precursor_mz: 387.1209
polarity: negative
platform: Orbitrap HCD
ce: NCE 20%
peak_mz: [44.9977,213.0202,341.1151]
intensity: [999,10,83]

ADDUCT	[M+HCOO]-
CANDIDATE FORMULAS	C12H24Cl2N4O3 (+0.4 ppm), C13H21F3N2O3S (+0.6 ppm), C9H20FN6O5P (+3.0 ppm), C13H24FO7P (-4.9 ppm), C9H20F5N4O2P (-5.0 ppm); 35 CHNOPSFCl formulas within 5 ppm
FORMULA	C13H21F3N2O3S
NEUTRAL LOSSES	CH2O2 (formic acid from the adduct) to 341.1151
SMILES	CC(C)NC(=O)CN1CC2C(C(F)(F)F)(CCCS2(=O)=O)C1
